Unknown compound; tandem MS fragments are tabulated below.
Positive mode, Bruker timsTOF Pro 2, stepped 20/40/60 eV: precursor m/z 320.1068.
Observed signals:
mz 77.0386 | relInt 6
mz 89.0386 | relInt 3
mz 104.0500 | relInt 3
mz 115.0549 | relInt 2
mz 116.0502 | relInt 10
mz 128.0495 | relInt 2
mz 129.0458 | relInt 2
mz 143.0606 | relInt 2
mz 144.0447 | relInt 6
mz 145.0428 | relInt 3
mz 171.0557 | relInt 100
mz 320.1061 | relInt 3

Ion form [M+H]+; neutral M computed as 320.1068 - 1.0073 = 319.0995.
Formula: C15H17N3O3S, +1.4 ppm, RDBE 9 (one of 60 candidates at 10 ppm).
Formulas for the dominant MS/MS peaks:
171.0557 C10H7N2O+, loss of C5H11NO2S
77.0386 C6H5+, loss of C9H13N3O3S; phenyl
Annotated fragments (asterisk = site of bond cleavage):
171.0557 *C(=O)c1cnn(-c2ccccc2)c1
77.0386 *c1ccccc1
The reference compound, CN(C(=O)c1cnn(-c2ccccc2)c1)C1CCS(=O)(=O)C1, has the formula C15H17N3O3S.
